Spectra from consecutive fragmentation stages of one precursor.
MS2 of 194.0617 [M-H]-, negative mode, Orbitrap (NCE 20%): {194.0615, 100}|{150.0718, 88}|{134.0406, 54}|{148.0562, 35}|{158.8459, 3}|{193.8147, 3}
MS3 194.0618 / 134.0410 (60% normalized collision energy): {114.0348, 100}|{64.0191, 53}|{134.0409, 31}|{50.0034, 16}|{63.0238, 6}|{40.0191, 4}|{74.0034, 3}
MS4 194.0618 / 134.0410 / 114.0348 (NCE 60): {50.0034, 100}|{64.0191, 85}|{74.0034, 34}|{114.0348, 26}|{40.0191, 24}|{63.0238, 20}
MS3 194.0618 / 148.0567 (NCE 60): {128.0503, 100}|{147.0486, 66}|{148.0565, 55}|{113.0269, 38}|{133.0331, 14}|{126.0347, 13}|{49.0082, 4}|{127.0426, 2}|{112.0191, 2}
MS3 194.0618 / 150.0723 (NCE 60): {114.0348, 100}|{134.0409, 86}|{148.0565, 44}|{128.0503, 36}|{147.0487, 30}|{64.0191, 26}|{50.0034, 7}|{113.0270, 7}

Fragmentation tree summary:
C10H9FNO2-, minus C2H4O2 gives C8H5FN-, minus FH gives C8H4N-
C10H9FNO2-, minus CH2O2 gives C9H7FN-
C10H9FNO2-, minus CO2 gives C9H9FN-
Formula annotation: C10H10FNO2
SMILES: O=C(O)C1CNc2ccc(F)cc2C1
